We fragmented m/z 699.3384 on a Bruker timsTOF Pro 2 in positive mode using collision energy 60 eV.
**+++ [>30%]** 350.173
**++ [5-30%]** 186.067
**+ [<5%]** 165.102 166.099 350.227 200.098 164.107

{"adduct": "[2M+H]+", "neutral_mass": "349.1651", "formula": "C18H19N7O", "smiles": "CNc1cc2c(nn1)CCN(C(=O)c1nn(-c3ccccc3)nc1C)C2"}
